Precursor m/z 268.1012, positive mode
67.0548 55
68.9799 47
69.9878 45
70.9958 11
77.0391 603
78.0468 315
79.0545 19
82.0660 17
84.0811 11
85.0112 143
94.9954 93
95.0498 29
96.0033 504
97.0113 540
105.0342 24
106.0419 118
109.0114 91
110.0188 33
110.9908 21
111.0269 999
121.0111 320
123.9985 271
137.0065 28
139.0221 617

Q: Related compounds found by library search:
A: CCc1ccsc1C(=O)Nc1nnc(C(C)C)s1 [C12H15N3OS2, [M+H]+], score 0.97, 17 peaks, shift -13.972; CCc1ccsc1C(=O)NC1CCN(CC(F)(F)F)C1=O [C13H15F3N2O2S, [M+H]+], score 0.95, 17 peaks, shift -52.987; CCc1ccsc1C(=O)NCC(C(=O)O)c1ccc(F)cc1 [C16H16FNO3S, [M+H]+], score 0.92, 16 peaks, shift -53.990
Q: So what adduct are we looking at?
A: [M+H]+
Q: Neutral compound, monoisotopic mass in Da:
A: 267.0929
Q: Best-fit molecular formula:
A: C13H17NO3S
Q: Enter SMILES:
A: CCc1ccsc1C(=O)N1CCC(C)(C(=O)O)C1
Q: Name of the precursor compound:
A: 1-(3-ethylthiophene-2-carbonyl)-3-methylpyrrolidine-3-carboxylic acid
Q: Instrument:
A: Bruker timsTOF Pro 2
Q: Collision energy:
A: 60 eV
Q: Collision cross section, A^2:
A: 156.8
